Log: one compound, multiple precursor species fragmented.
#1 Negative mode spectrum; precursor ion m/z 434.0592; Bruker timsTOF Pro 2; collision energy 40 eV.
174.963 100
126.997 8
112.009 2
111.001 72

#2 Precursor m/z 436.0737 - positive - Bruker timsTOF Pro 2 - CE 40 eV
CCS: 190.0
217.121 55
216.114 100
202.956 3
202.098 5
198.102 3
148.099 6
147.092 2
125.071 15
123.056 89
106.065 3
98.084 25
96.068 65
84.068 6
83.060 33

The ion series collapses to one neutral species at 435.0665 from 434.0592 as [M-H]-, 435.0664 from 436.0737 as [M+H]+.
formula: C19H18ClN3O5S
fragments: from the [M-H]- precursor, 174.963 C6H4ClO2S-; 111.001 C6H4Cl-
name: 2-chloro-5-[(1,5-dimethyl-3-oxo-2-phenyl-2,3-dihydro-1H-pyrazol-4-yl)(methyl)sulfamoyl]benzoic acid
smiles: Cc1c(N(C)S(=O)(=O)c2ccc(Cl)c(C(=O)O)c2)c(=O)n(-c2ccccc2)n1C
